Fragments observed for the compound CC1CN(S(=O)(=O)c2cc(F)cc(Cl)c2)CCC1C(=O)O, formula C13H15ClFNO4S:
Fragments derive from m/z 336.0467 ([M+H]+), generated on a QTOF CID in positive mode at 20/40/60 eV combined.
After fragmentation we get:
BEGIN PEAKS
	82.066; I=3 [C5H8N+]
	96.081; I=10 [C6H10N+]
	98.097; I=4 [C6H12N+]
	108.984; I=5 [C6H2Cl+]
	128.991; I=32 [C6H3ClF+]
	142.087; I=2 [C7H12NO2+]
	143.095; I=4 [C7H13NO2+]
	156.997; I=7
	192.953; I=9 [C6H3ClFO2S+]
	221.980; I=3 [C7H6ClFNO2S+]
	290.041; I=100 [C12H14ClFNO2S+]
	318.037; I=14 [C13H14ClFNO3S+]
	336.047; I=23 [C13H16ClFNO4S+]
END PEAKS
Collision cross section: 167.3
